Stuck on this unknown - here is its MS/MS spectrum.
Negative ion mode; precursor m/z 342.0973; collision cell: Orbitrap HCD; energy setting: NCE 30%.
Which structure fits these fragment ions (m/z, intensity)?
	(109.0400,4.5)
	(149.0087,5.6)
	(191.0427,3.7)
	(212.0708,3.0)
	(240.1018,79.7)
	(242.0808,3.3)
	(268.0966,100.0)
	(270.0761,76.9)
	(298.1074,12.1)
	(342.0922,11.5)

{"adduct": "[M-H]-", "formula": "C18H17NO6", "name": "6-(1-(Methoxycarbonyl)-5,6,7,8-tetrahydroindolizin-3-yl)benzo[d][1,3]dioxole-5-carboxylic acid", "smiles": "COC(=O)c1cc(-c2cc3c(cc2C(=O)O)OCO3)n2c1CCCC2"}
